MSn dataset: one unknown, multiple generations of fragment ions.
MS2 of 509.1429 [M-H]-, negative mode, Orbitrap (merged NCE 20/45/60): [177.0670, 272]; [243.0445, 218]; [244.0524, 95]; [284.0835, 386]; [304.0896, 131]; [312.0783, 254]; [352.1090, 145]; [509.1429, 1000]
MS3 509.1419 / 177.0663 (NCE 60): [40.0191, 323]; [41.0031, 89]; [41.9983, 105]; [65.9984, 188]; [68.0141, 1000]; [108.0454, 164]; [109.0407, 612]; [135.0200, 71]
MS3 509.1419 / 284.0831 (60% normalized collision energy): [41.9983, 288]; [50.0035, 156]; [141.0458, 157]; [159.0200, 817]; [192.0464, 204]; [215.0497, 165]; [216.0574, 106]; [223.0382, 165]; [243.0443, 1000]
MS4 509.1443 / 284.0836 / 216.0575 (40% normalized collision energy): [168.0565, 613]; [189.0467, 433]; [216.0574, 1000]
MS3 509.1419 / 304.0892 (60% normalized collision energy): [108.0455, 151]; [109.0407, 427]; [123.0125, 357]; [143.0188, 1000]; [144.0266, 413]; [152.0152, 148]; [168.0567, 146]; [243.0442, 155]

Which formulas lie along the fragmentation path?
C26H20F3N4O4-, minus C17H11F3N2O2 gives C9H9N2O2-
C26H20F3N4O4-, minus C11H9F2NO2 gives C15H11FN3O2-, minus C4H4O gives C11H7FN3O-
C26H20F3N4O4-, minus C8H9F2NO3 gives C18H11FN3O-
FORMULA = C26H21F3N4O4
SMILES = C1(C(=O)Nc2cc(Oc3cc(F)c(NC(=O)C4(C(=O)Nc5ccc(F)cc5)CC4)cc3F)ccn2)CC1
NAME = Altiratinib
